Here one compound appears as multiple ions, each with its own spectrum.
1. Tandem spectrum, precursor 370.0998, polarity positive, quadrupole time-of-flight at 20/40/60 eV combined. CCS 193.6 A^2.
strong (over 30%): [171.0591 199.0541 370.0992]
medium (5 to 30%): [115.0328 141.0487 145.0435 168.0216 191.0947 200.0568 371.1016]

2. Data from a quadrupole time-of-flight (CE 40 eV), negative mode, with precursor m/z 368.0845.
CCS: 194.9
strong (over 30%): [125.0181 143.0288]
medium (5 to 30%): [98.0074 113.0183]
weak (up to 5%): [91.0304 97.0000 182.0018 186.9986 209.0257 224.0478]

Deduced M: 369.0925 from 370.0998 as [M+H]+, 369.0918 from 368.0845 as [M-H]-.
Q: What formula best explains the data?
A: C16H20ClN3O3S
Q: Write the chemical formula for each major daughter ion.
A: from the [M-H]- precursor, 182.0018 C8H5ClNO2-; 143.0288 C5H7N2OS-; 125.0181 C5H5N2S-; 113.0183 C4H5N2S-; 98.0074 C4H4NS-
Q: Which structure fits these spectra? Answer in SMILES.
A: COc1cc(Cl)c(C)cc1NC(=O)C(C)Sc1ncc(CO)n1C
Q: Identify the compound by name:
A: N-(4-chloro-2-methoxy-5-methylphenyl)-2-{[5-(hydroxymethyl)-1-methyl-1H-imidazol-2-yl]sulfanyl}propanamide
